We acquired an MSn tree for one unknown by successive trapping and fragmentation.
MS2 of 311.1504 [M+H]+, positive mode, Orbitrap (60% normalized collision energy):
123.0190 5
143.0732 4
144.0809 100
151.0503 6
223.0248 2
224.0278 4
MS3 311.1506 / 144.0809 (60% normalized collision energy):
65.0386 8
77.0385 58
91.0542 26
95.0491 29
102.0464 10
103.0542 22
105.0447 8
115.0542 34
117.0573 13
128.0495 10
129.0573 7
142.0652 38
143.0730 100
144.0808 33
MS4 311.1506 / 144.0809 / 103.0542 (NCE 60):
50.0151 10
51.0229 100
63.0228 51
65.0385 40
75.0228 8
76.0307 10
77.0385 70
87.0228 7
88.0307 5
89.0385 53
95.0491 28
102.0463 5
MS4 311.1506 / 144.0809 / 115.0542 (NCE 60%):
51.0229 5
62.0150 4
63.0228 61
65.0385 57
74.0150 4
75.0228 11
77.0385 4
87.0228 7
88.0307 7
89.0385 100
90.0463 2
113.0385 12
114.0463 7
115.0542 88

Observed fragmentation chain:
C17H19N4O2+, minus C7H9N3O2 gives C10H10N+, minus C2H3N gives C8H7+
C17H19N4O2+, minus C7H9N3O2 gives C10H10N+, minus CH3N gives C9H7+
1. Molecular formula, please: C17H18N4O2
2. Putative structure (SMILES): Cc1cc2cc(CNC(=O)c3cnn4c3OCCC4)ccc2[nH]1
